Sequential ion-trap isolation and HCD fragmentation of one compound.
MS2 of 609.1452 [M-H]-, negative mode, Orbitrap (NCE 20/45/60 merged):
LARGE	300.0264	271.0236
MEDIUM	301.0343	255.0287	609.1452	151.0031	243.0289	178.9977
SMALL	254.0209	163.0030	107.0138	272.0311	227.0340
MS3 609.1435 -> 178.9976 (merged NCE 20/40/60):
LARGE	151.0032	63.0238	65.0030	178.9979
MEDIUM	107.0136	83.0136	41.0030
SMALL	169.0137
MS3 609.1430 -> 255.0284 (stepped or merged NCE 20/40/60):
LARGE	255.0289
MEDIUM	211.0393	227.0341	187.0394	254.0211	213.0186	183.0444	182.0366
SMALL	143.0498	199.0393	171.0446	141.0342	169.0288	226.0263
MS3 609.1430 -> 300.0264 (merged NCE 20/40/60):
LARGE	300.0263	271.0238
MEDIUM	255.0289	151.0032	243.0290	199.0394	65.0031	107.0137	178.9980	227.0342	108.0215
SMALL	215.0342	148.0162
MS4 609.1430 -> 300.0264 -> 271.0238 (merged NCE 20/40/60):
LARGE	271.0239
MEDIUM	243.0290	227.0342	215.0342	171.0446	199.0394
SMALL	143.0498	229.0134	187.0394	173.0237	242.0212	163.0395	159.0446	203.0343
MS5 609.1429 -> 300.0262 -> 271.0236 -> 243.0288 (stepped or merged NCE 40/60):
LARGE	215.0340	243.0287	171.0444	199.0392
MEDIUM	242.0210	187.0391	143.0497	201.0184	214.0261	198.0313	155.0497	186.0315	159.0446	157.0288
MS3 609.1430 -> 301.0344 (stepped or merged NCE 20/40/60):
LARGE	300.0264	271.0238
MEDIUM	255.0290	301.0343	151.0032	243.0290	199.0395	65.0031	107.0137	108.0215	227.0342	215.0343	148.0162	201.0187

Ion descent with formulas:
C27H29O16- -(C13H22O11)-> C14H7O5-
C27H29O16- -(C12H21O9)-> C15H8O7- -(CHO)-> C14H7O6- -(CO)-> C13H7O5-
C27H29O16- -(C12H20O9)-> C15H9O7-
FORMULA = C27H30O16
SMILES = CC1OC(OCC2OC(Oc3c(-c4ccc(O)c(O)c4)oc4cc(O)cc(O)c4c3=O)C(O)C(O)C2O)C(O)C(O)C1O
NAME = RUTIN
REPORTED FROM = Hypericum perforatum, Styphnolobium japonicum, Vitis vinifera, among others
